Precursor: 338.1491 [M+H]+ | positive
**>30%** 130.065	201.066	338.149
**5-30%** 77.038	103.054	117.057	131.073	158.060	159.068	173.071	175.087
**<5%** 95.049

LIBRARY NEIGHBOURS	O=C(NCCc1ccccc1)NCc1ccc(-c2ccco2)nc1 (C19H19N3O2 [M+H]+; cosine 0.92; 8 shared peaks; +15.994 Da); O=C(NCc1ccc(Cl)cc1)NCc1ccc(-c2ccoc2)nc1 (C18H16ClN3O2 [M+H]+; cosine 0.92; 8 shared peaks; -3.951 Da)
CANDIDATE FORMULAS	C13H20N7O2P (+0.6 ppm), C12H16FN9O2 (+2.1 ppm), C19H19N3O3 (-2.4 ppm), C11H21ClFN7O2 (-3.3 ppm); 25 CHNOPSFCl formulas within 5 ppm
FORMULA	C19H19N3O3
FRAGMENTS	201.066 C11H9N2O2+; 130.065 C9H8N+; 117.057 C8H7N+
DIAGNOSTIC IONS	77.038 = phenyl
SMILES	CCOc1ccccc1NC(=O)NCc1ccc(-c2ccco2)nc1
INSTRUMENT	Orbitrap ID-X, MSn scans merged into one pseudo-MS2
COLLISION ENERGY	merged NCE 20/40/45/60
